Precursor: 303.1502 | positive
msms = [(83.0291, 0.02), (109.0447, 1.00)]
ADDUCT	[M+H]+
NEUTRAL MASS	302.1431
CANDIDATE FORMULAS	C17H19FN2O2 (-0.4 ppm), C12H20ClFN6 (+2.4 ppm), C12H19F5N2O (+3.9 ppm), C14H20F2N2O3 (-4.2 ppm); 16 CHNOPSFCl formulas within 5 ppm
FORMULA	C17H19FN2O2
DIAGNOSTIC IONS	109.0447 = fluorobenzyl
RDBE	9
CLASS	Organic acids and derivatives > Carboxylic acids and derivatives > Amino acids, peptides, and analogues
NAME	Safinamide
SMILES	CC(NCc1ccc(OCc2cccc(F)c2)cc1)C(N)=O
INSTRUMENT	Orbitrap ID-X
COLLISION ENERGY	NCE 60%
